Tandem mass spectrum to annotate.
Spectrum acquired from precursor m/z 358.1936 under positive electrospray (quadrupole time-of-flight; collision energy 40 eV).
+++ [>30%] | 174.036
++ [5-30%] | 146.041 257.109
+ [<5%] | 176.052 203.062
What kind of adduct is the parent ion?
[M+H]+
What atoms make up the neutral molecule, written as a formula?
C20H24FN3O2
SMILES:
CC1CN(C2CCN(C(=O)c3cnc4ccc(F)cc4c3)CC2)CCO1
